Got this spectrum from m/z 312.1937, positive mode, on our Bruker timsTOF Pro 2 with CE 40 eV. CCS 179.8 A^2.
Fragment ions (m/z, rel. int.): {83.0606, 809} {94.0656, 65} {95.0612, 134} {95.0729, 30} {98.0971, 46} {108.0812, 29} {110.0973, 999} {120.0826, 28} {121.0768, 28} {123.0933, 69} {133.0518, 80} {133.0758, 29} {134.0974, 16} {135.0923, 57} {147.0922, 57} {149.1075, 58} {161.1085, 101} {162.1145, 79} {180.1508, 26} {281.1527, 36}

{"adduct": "[M+H]+", "formula": "C16H21N7", "smiles": "CN1CCCC(CNc2cnc(C#N)cn2)C1c1cncn1C"}
